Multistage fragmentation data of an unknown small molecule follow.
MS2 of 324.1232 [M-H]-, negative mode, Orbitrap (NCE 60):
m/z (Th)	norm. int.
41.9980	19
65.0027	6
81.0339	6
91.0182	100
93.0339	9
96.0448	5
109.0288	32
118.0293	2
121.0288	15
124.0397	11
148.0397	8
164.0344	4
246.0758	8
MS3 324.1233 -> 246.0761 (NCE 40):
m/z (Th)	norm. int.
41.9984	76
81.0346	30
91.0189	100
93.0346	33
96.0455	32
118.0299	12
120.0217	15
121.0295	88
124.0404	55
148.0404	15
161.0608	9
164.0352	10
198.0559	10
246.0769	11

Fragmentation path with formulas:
C19H18NO4- -(C6H6)-> C13H12NO4-
Question: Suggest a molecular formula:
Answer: C19H19NO4
Question: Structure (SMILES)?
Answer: O=C(NCC(O)(c1ccccc1)C1CC1)c1ccc2c(c1)OCO2
